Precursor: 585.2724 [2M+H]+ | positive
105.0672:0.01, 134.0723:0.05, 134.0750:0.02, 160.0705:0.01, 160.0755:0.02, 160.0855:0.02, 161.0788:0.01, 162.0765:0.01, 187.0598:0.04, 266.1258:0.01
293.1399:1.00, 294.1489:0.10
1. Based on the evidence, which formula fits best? C17H16N4O
2. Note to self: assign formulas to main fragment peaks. 293.1399 C17H17N4O+; 187.0598 C9H7N4O+
3. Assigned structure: Cc1ccccc1CC(=O)Nc1cccc(-n2cnnc2)c1
4. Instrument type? Bruker timsTOF Pro 2
5. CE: 60 eV
6. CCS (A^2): 278.4
